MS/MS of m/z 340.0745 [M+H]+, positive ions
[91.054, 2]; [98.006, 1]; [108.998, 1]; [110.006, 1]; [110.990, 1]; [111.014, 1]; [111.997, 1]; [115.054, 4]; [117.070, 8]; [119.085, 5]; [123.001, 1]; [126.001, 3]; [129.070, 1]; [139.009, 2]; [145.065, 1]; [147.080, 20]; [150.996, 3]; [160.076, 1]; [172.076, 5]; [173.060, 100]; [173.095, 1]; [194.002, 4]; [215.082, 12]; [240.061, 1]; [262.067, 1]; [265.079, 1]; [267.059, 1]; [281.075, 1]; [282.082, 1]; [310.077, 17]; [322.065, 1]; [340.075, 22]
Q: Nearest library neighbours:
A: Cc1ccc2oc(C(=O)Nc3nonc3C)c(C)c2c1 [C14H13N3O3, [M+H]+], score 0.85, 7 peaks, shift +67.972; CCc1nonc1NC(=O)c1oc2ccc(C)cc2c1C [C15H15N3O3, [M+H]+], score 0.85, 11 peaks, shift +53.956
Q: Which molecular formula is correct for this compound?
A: C17H13N3O3S
Q: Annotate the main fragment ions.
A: 173.060 C11H9O2+; 147.080 C10H11O+; 117.070 C9H9+
Q: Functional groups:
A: amide, benzene ring, furan, thiophene
Q: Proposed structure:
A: Cc1ccc2c(C)c(C(=O)Nc3nonc3-c3cccs3)oc2c1
Q: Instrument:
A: Orbitrap ID-X
Q: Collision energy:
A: merged NCE 20/30/60
